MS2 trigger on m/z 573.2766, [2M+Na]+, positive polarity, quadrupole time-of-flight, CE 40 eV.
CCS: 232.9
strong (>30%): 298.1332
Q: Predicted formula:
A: C15H18FN3O
Q: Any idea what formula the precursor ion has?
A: C30H36F2N6NaO2+
Q: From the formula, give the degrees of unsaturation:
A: 8
